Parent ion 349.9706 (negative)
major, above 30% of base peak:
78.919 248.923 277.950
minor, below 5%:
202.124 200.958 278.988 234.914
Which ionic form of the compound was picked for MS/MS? [M-H]-. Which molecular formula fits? C11H14BrNO5S. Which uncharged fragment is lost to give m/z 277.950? C3H4O2. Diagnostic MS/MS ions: 78.919 = bromide. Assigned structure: COc1cc(Br)cc(S(=O)(=O)N(C)C(C)C(=O)O)c1. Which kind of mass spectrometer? Bruker timsTOF Pro 2. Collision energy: 40 eV. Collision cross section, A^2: 165.3.
